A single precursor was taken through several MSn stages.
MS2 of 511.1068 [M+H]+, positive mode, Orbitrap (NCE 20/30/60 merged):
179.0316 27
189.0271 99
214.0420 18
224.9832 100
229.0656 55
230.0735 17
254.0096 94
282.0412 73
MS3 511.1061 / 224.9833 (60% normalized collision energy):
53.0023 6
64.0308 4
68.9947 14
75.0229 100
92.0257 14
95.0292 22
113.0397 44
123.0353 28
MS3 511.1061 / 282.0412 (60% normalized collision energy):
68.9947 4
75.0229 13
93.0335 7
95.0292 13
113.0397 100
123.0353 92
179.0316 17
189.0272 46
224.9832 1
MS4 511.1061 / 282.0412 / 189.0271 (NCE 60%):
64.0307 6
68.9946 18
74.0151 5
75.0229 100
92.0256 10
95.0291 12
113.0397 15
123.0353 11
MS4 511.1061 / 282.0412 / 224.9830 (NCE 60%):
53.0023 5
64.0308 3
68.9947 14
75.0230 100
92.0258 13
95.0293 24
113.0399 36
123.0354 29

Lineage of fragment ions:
C24H23ClF3N2O3S+, minus C17H19ClN2 gives C7H4F3O3S+
C24H23ClF3N2O3S+, minus C14H12ClN gives C10H11F3NO3S+, minus C3H7N gives C7H4F3O3S+
FORMULA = C24H22ClF3N2O3S
SMILES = C1Cc2ccccc2N(CCCNS(=O)(=O)c2ccc(OC(F)(F)F)cc2)c2cc(Cl)ccc21
NAME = RTC-5
